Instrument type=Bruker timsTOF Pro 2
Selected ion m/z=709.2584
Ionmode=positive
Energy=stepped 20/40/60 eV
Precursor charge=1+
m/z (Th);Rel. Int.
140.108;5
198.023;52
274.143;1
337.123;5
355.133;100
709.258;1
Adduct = [2M+H]+
Formula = C16H22N2O5S
Fragments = 198.023 C8H8NO3S+; 140.108 C8H14NO+
Groups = carboxylic acid; amide; sulfonamide; benzene ring; piperidine
Smiles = NS(=O)(=O)Cc1cccc(C(=O)N2CCCCC2CCC(=O)O)c1
